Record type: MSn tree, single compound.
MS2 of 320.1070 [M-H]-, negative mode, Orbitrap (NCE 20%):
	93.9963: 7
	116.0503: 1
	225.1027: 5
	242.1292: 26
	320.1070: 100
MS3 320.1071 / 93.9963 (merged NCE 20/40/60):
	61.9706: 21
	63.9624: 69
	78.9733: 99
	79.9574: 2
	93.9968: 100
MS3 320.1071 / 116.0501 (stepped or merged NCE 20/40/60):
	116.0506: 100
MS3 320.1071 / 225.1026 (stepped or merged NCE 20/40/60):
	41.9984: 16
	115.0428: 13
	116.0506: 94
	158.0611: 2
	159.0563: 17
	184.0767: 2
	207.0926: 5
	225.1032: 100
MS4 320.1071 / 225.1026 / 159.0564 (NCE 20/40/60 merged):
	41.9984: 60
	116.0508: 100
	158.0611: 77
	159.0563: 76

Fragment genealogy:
C15H18N3O3S-, minus C14H14N2O gives CH4NO2S-
C15H18N3O3S-, minus C7H12N2O3S gives C8H6N-
C15H18N3O3S-, minus CH5NO2S gives C14H13N2O-, minus C5H6 gives C9H7N2O-
FORMULA	C15H19N3O3S
SMILES	CS(=O)(=O)N1CCCC(NC(=O)c2cc3ccccc3[nH]2)C1
